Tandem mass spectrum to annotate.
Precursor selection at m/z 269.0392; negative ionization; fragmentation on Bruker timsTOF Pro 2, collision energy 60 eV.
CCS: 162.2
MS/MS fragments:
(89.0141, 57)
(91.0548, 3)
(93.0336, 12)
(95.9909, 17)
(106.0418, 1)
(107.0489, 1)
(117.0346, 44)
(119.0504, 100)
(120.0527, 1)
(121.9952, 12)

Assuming [M-H]-, what neutral mass results? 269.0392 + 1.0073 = 270.0465 Da.
Within 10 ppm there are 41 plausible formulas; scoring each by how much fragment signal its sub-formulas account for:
C14H10N2O2S +0.7 ppm, 100%
C7H10N8S2 -1.9 ppm, 100%
C11H11FN2O3S -3.6 ppm, 100%
C9H11ClN6S +3.8 ppm, 100%
C11H8F2N2O4 +4.7 ppm, 100%
Coverage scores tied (C14H10N2O2S, C7H10N8S2); formula set to C14H10N2O2S (+0.7 ppm, RDBE 11).
The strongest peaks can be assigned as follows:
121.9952 C5H2N2S-, loss of C9H7O2
119.0504 C8H7O-, loss of C6H2N2OS
117.0346 C8H5O-, loss of C6H4N2OS
95.9909 C4H2NS-, loss of C10H7NO2
93.0336 C6H5O-, loss of C8H4N2OS
Cleavage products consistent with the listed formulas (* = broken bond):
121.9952 *Nc1sccc1C#N
119.0504 *C1Cc2ccccc2O1
117.0346 *C1Cc2ccccc2O1
95.9909 *Nc1sccc1*
Name: N-(3-cyanothiophen-2-yl)-2,3-dihydro-1-benzofuran-2-carboxamide; Formula: C14H10N2O2S; SMILES: N#Cc1ccsc1NC(=O)C1Cc2ccccc2O1
